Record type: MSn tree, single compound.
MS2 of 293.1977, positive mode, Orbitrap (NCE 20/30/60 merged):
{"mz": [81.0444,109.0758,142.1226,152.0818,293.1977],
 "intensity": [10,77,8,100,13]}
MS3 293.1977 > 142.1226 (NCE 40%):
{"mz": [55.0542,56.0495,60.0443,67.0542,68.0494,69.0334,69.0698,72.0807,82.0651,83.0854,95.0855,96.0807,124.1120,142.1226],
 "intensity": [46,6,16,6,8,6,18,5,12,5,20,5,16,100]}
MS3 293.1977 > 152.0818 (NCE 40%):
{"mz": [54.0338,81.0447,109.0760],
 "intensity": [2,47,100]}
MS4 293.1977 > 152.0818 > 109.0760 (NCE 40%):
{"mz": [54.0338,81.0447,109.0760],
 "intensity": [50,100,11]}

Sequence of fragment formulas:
C15H25N4O2+ -(C7H9N3O)-> C8H16NO+
C15H25N4O2+ -(C8H15NO)-> C7H10N3O+ -(CHNO)-> C6H9N2+
1. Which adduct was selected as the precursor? [M+H]+
2. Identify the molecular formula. C15H24N4O2
3. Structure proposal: CCn1ccnc1CNC(=O)N1CC(C)(C)C2COCC21
4. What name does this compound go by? rac-(3aR,6aS)-N-[(1-ethyl-1H-imidazol-2-yl)methyl]-3,3-dimethyl-hexahydro-1H-furo[3,4-b]pyrrole-1-carboxamide
